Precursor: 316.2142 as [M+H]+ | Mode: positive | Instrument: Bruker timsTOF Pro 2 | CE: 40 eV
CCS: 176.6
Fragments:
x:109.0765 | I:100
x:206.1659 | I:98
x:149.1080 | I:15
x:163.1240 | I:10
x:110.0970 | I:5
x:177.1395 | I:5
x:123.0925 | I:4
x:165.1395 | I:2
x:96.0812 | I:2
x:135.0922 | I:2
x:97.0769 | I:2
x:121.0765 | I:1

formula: C17H25N5O
smiles: CC(c1nc(C2CC2)no1)N1Cc2cnn(C)c2CC(C)(C)C1
